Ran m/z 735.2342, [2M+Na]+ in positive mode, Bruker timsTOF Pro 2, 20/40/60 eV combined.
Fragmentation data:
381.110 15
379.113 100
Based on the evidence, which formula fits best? C16H24N2O3S2
